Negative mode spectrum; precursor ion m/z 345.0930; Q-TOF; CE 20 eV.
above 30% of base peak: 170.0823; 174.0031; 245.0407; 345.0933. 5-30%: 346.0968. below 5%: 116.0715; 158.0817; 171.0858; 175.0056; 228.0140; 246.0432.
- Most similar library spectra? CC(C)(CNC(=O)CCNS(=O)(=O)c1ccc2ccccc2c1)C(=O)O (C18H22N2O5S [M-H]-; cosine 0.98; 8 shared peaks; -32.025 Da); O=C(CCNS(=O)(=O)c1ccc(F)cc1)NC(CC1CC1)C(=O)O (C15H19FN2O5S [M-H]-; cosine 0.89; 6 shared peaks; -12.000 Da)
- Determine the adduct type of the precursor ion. [M-H]-
- Based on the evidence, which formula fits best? C14H19FN2O5S
- Can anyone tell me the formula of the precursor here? C14H18FN2O5S-
- What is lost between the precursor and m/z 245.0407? C5H8O2
- How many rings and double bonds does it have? 6
- Which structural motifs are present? carboxylic acid, amide, sulfonamide, benzene ring, aryl fluoride
- Give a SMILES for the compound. CC(NC(=O)CCNS(=O)(=O)c1ccc(F)cc1)C(C)C(=O)O
